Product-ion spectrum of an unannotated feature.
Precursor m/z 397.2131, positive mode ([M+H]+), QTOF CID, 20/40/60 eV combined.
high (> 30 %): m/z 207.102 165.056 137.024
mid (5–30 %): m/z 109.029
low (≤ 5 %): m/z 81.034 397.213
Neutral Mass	396.2049
Precursor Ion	C23H29N2O4+
Fragments	207.102 C12H15O3+, 165.056 C9H9O3+, 81.034 C5H5O+
Formula	C23H28N2O4
Rdbe	11
Groups	amide, benzene ring
Smiles	CCCOc1ccc(C(=O)N2CCCN(C(C)=O)c3ccccc32)cc1OCC
